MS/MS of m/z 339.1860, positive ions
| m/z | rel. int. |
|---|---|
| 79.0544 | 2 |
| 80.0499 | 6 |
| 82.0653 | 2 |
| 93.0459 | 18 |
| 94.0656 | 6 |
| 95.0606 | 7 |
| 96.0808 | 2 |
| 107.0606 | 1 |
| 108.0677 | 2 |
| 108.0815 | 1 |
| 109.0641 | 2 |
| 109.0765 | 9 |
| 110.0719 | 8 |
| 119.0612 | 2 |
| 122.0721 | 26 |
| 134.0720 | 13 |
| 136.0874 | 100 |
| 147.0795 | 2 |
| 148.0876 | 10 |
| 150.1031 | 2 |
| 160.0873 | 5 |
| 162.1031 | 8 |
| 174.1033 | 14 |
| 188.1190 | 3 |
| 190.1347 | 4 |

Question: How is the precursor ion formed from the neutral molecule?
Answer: [M+H]+
Question: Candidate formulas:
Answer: C13H27FN4O3S (-0.2 ppm), C15H31ClN2O2S (-2.2 ppm), C16H26N4O2S (+3.2 ppm); 34 CHNOPSFCl formulas within 10 ppm
Question: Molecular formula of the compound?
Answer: C16H26N4O2S
Question: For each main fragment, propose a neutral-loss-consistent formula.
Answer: 174.1033 C10H12N3+; 136.0874 C7H10N3+; 134.0720 C7H8N3+; 122.0721 C6H8N3+; 93.0459 C5H5N2+
Question: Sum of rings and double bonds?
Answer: 6
Question: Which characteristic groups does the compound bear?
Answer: sulfonamide, pyrimidine
Question: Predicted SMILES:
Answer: Cc1ccnc(N2CCCC(N(C3CCC3)S(C)(=O)=O)CC2)n1
Question: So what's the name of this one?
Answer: N-cyclobutyl-N-[1-(4-methylpyrimidin-2-yl)azepan-4-yl]methanesulfonamide
Question: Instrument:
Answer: Bruker timsTOF Pro 2
Question: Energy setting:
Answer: 60 eV
Question: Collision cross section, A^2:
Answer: 176.1
